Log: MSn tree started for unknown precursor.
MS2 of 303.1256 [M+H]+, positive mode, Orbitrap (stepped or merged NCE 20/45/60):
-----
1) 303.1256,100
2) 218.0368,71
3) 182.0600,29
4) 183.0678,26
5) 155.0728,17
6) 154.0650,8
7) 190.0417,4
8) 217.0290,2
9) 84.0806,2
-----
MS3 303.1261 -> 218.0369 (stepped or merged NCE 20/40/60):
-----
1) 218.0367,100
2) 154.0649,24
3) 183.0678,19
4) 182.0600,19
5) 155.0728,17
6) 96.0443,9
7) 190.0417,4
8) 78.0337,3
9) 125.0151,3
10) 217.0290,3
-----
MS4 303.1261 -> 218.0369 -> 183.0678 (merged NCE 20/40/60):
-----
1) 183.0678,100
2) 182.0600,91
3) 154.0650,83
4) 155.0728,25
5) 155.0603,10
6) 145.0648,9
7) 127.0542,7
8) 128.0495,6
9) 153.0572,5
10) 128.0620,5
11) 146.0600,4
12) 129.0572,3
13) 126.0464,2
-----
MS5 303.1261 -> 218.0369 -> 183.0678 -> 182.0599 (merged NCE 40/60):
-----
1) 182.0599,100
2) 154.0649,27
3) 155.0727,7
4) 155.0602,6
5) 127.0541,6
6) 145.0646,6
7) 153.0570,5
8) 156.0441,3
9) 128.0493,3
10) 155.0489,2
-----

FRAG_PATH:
C17H20ClN2O+ -(C5H11N)-> C12H9ClNO+ -(Cl)-> C12H9NO+ -(H)-> C12H8NO+
Q: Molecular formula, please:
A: C17H19ClN2O
Q: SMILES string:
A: Clc1ccccc1Oc1ncccc1CN1CCCCC1
